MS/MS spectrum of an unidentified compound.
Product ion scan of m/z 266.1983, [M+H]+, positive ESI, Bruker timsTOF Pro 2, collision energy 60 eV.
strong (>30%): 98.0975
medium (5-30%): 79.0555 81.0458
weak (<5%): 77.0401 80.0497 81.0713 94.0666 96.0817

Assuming [M+H]+, subtracting the adduct gives 266.1983 - 1.0073 = 265.1910 Da for the neutral.
The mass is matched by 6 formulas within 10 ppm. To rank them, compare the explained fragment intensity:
C13H23N5O +2.9 ppm, 100%
C10H24FN5O2 -1.4 ppm, 95%
C11H28N3O2P -3.4 ppm, 85%
C10H27N5OS -9.8 ppm, 71%
C12H27NO5 +7.9 ppm, 0%
The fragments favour C13H23N5O (+2.9 ppm; RDBE 5).
Product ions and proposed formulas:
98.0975 C6H12N+, loss of C7H12N4O
81.0713 C6H9+, loss of C7H15N5O
81.0458 C4H5N2+, loss of C9H19N3O
79.0555 C6H7+, loss of C7H17N5O
77.0401 C6H5+, loss of C7H19N5O
Compound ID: 4-[(dimethylamino)methyl]-N-[(1H-pyrazol-3-yl)methyl]piperidine-1-carboxamide; molecular formula C13H23N5O; SMILES CN(C)CC1CCN(C(=O)NCc2cc[nH]n2)CC1
